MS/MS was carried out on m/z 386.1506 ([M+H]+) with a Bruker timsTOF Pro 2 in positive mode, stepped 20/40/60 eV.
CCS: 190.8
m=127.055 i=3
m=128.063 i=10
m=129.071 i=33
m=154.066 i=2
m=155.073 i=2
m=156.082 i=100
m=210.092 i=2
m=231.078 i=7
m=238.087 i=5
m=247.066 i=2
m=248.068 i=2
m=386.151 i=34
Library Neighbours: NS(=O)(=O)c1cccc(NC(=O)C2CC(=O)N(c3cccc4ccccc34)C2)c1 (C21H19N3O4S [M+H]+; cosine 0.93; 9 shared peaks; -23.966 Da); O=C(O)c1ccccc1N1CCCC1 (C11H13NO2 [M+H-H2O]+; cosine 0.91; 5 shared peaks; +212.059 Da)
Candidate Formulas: C20H20FN3O4 (-1.2 ppm), C23H19N3O3 (+1.8 ppm), C15H20F5N3O3 (+2.2 ppm); 107 CHNOPSFCl formulas within 10 ppm
Formula: C23H19N3O3
Precursor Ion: C23H20N3O3+
Fragments: 238.087 C15H12NO2+, 231.078 C12H11N2O3+, 156.082 C11H10N+, 129.071 C10H9+, 128.063 C10H8+
Smiles: O=C1CN(C(=O)C2CC(=O)N(c3cccc4ccccc34)C2)c2ccccc2N1
